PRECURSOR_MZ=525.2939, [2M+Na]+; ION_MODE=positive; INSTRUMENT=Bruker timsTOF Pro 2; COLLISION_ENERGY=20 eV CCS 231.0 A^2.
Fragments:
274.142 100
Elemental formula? C14H21NO3
Formula, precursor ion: C28H42N2NaO6+
Interpreted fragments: 274.142 C14H21NNaO3+
